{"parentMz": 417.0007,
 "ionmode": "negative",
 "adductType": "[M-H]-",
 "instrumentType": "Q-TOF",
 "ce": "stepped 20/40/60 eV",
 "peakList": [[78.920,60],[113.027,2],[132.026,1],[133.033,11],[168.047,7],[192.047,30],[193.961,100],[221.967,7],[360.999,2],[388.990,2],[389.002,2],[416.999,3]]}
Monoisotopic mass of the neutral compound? 418.0077. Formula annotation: C17H12BrFN4O3. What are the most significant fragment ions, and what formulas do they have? 221.967 C8H5BrN3-; 168.047 C8H7FNO2-; 78.920 Br-. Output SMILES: COC(=O)c1cc(NC(=O)c2cn(-c3ccccc3Br)nn2)ccc1F.
